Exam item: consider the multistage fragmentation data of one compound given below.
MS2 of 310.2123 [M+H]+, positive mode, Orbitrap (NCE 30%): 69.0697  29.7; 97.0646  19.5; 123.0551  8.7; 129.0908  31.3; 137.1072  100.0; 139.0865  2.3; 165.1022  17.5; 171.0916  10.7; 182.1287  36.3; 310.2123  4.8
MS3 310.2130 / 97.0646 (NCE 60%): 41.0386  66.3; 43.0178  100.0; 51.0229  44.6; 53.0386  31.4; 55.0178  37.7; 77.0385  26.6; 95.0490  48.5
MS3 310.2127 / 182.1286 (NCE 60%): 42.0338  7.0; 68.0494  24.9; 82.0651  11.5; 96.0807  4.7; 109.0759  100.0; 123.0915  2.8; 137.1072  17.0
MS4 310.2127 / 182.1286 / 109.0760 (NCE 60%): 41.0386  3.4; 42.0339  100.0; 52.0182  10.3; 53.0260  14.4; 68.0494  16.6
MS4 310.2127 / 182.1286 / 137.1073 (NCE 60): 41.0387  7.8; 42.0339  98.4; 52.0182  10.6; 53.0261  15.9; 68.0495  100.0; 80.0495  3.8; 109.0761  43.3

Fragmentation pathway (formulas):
C16H28N3O3+, minus C10H19N3O2 gives C6H9O+
C16H28N3O3+, minus C7H12O2 gives C9H16N3O+, minus C3H7NO gives C6H9N2+
C16H28N3O3+, minus C7H12O2 gives C9H16N3O+, minus CH3NO gives C8H13N2+
What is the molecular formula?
C16H27N3O3
Structure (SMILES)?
CCn1nc(C)c(CC(=O)NC(C)(C)CCC(=O)OC)c1C
